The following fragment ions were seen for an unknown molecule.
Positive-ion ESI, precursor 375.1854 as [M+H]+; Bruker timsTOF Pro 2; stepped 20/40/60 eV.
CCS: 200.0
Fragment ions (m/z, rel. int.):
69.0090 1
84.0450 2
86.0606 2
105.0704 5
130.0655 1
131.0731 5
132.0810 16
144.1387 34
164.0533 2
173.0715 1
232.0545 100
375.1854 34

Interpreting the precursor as [M+H]+ gives M = 375.1854 - 1.0073, i.e. 374.1781 Da.
79 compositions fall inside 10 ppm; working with C19H26N4O2S (+1.3 ppm; RDBE 9).
Given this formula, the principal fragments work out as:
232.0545 C11H10N3OS+, loss of C8H17NO
144.1387 C8H18NO+, loss of C11H9N3OS
132.0810 C9H10N+, loss of C10H17N3O2S
105.0704 C8H9+, loss of C11H18N4O2S
Putative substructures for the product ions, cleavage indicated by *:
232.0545 *C(=O)Nc1nnc(-c2cc(C)cc(C)c2)s1
144.1387 *N1CCCOC(C(C)C)C1
105.0704 *c1cc(C)cc(C)c1
The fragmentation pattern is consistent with Cc1cc(C)cc(-c2nnc(NC(=O)N3CCCOC(C(C)C)C3)s2)c1, formula C19H26N4O2S.
